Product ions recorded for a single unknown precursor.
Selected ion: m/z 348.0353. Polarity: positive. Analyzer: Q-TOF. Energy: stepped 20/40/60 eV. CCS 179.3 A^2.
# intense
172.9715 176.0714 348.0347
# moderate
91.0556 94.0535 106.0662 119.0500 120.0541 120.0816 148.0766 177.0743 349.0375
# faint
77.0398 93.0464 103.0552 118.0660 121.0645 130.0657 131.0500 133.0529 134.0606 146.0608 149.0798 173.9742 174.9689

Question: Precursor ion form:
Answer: [M+H]+
Question: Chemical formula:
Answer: C15H14BrN3O2
Question: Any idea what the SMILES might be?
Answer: CC(Nc1cncc(Br)c1)c1ccc2c(c1)NC(=O)CO2
